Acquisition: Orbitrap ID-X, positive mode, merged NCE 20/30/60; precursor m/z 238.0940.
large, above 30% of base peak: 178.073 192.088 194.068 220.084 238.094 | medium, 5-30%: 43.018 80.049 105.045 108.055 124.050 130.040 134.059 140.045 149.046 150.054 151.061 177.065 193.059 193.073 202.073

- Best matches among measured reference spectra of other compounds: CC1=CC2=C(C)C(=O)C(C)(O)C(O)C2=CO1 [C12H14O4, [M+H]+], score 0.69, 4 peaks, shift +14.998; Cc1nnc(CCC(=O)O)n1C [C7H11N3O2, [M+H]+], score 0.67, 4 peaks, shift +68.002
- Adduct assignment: [M+H]+
- So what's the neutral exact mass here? 237.0862
- Assigned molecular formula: C9H11N5O3
- What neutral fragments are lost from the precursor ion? H2O (water) to 220.084, H4O2 (two waters) to 202.073
- State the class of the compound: Pteridines and derivatives / Pterins and derivatives
- Substructures: alcohol; pyrimidine
- Suggested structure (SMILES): CC(O)C(O)c1cnc2[nH]c(N)nc(=O)c2n1
- Known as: (1R,2S)-1-(4-hydroxy-2-imino-1H-pteridin-6-yl)propane-1,2-diol
